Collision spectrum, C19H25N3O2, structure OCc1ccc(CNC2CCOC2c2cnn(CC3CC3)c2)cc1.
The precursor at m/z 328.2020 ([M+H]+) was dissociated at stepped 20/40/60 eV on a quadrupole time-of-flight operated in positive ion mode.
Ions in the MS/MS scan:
strong (>30%): 77.0397 91.0552 93.0708 121.0658 328.2028
medium (5-30%): 207.1376 208.1452 218.1291 310.1920
weak (<5%): 103.0554 105.0710 135.0924 191.1198 256.1452 274.1561 280.1814
Ion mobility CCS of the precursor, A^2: 190.8
